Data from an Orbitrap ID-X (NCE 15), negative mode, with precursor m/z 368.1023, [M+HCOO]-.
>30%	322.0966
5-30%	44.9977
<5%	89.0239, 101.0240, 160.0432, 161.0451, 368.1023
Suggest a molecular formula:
C12H21NO7S
To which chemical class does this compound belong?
Fatty Acyls
What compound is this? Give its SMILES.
CSC=CC(=O)NCCOC1OC(CO)C(O)C(O)C1O
Molecule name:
Entadamide-a-beta-d-glucopyranoside
Most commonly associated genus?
Entada
